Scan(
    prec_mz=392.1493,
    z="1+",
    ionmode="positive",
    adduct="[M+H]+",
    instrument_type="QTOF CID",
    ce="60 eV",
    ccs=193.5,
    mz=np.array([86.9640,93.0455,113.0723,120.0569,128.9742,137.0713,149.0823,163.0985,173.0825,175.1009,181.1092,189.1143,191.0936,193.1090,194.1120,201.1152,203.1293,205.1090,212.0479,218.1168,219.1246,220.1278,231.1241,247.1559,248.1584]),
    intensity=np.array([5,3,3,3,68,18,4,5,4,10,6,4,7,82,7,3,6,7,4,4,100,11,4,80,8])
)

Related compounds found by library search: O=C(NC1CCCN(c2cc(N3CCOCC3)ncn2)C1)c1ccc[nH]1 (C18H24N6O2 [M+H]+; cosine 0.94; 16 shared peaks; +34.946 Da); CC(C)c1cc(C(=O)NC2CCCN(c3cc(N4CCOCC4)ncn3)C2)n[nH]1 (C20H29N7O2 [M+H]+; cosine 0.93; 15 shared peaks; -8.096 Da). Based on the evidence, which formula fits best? C18H22ClN5O3. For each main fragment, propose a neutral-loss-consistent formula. 247.1559 C13H19N4O+; 219.1246 C11H15N4O+; 205.1090 C10H13N4O+; 203.1293 C11H15N4+; 193.1090 C9H13N4O+; 191.0936 C9H11N4O+; 181.1092 C8H13N4O+; 128.9742 C5H2ClO2+. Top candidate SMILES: O=C(NC1CCCN(c2cc(N3CCOCC3)ncn2)C1)c1ccoc1Cl. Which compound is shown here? 2-chloro-N-{1-[6-(morpholin-4-yl)pyrimidin-4-yl]piperidin-3-yl}furan-3-carboxamide.
